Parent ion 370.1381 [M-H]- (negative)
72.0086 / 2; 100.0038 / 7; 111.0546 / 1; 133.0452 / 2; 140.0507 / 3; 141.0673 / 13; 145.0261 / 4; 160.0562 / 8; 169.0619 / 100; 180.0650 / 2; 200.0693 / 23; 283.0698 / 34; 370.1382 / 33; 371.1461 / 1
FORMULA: C17H20F3N3O3
SMILES: O=C(NCC(=O)N1CCOCC1)NC1CC1c1ccccc1C(F)(F)F
INSTRUMENT: Bruker timsTOF Pro 2
COLLISION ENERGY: 20 eV
CCS: 185.3
